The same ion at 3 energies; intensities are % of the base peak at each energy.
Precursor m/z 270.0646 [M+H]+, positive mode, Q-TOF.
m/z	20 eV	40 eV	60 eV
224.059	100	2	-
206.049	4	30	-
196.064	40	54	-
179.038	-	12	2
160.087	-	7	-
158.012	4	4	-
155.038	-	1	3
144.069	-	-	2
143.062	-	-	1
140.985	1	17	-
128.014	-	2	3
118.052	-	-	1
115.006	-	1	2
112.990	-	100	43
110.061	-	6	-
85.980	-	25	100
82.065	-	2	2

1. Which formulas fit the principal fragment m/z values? 224.059 C10H11ClN3O+, 206.049 C10H9ClN3+, 196.064 C9H11ClN3+, 140.985 C5H2ClN2O+, 112.990 C4H2ClN2+
2. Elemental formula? C11H12ClN3O3
3. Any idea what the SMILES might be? O=C(NC1(C(=O)O)CCCC1)c1ncncc1Cl
4. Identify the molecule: 1-(5-chloropyrimidine-4-amido)cyclopentane-1-carboxylic acid
